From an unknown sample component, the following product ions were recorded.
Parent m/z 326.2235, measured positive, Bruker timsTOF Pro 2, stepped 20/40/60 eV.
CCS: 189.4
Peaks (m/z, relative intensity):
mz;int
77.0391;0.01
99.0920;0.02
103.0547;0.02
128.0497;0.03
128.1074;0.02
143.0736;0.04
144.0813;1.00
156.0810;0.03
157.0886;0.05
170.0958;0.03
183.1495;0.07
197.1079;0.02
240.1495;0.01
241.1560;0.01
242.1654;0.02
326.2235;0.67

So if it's [M+H]+, the molecule itself is 326.2235 - 1.0073 = 325.2162 Da.
The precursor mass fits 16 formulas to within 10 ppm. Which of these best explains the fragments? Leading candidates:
C20H27N3O +2.5 ppm, 97%
C10H25F2N9O +3.7 ppm, 19%
C13H24FN9 +7.2 ppm, 87%
Selected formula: C20H27N3O (error +2.5 ppm, RDBE 9).
Consistent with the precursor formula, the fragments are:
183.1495 C10H19N2O+, loss of C10H9N
157.0886 C11H11N+, loss of C9H17N2O
144.0813 C10H10N+, loss of C10H18N2O
143.0736 C10H9N+, loss of C10H19N2O
128.0497 C9H6N+, loss of C11H22N2O
Fragmentation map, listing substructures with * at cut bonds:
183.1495 *CN1CCN(C(=O)C(C)(C)C)CC1
157.0886 *Cc1cc(C)nc2ccccc12
144.0813 *c1cc(C)nc2ccccc12
143.0736 *c1cc(C)nc2ccccc12
Conclusion: 2,2-dimethyl-1-{4-[(2-methylquinolin-4-yl)methyl]piperazin-1-yl}propan-1-one, C20H27N3O, C(C)(C)(C)C(=O)N1CCN(Cc2cc(C)nc3ccccc23)CC1.
